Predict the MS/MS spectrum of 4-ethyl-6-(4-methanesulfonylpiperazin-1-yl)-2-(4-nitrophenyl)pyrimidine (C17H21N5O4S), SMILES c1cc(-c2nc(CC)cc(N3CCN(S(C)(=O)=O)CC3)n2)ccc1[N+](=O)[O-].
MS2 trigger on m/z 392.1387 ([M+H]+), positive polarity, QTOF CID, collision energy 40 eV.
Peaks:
peaks <- data.frame(mz = c(138.0557, 257.1038, 258.1115, 271.1194, 285.1338, 312.1460, 346.1466, 392.1394),
  intensity = c(0.20, 0.25, 1.00, 0.40, 0.24, 0.24, 0.79, 0.93),
  ann = c(NA, "C13H13N4O2+", NA, "C14H15N4O2+", "C15H17N4O2+", "C16H18N5O2+", NA, "C17H22N5O4S+"))
CCS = 193.4
